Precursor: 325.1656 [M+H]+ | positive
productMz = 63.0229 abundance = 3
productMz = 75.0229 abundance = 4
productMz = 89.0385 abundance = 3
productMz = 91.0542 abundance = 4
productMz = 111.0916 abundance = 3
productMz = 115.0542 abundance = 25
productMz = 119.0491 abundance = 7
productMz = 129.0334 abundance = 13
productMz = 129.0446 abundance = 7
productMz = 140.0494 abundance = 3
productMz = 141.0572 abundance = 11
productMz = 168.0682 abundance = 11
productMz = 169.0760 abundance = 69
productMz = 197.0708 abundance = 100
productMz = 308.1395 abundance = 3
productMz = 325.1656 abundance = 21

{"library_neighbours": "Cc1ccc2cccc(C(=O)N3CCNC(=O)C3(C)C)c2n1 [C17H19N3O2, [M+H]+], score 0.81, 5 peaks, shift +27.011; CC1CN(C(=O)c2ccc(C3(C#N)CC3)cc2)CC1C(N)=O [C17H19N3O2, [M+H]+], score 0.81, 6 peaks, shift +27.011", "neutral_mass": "324.1586", "candidate_formulas": "C18H28OS2 (+0.5 ppm), C18H20N4O2 (-0.9 ppm), C13H23F3N4S (-3.8 ppm); 18 CHNOPSFCl formulas within 5 ppm", "formula": "C18H20N4O2", "groups": "amide; benzene ring", "smiles": "Cc1ccc(-c2ccc(C(=O)NC3CCC(C(N)=O)C3)cc2)nn1", "instrument": "Orbitrap ID-X, MSn scans merged into one pseudo-MS2", "collision_energy": "NCE 15/20/30/40/60 merged"}
